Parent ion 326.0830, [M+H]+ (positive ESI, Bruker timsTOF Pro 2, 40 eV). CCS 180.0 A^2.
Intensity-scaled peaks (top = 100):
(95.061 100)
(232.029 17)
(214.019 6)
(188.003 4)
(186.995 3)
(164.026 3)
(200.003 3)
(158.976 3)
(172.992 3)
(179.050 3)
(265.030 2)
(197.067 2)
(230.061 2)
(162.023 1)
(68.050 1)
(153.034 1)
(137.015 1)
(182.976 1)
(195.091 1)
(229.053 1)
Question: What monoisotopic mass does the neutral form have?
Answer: 325.0749
Question: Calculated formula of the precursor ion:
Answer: C15H18Cl2N3O+
Question: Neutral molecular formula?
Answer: C15H17Cl2N3O
Question: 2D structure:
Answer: Cc1c[nH]nc1CN1CCOC(c2ccc(Cl)c(Cl)c2)C1
Question: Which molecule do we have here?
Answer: 2-(3,4-dichlorophenyl)-4-[(4-methyl-1H-pyrazol-3-yl)methyl]morpholine
